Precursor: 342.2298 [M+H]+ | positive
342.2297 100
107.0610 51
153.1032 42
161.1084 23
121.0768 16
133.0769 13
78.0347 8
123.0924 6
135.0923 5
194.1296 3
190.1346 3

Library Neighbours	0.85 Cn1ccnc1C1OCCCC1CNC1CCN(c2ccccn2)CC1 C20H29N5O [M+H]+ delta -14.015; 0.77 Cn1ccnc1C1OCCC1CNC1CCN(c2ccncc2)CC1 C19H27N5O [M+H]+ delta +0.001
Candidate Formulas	C19H27N5O (+2.8 ppm), C15H32FNO6 (+3.4 ppm), C14H33FN3O3P (-5.4 ppm), C12H32N5O4P (+9.8 ppm); 17 CHNOPSFCl formulas within 10 ppm
Formula	C19H27N5O
Smiles	Cn1ccnc1C1OCCC1CNC1CCN(c2ccccn2)CC1
Name	N-{[(2R,3S)-2-(1-methyl-1H-imidazol-2-yl)oxolan-3-yl]methyl}-1-(pyridin-2-yl)piperidin-4-amine
Instrument	Bruker timsTOF Pro 2
Collision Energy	stepped 20/40/60 eV
Ccs	181.6
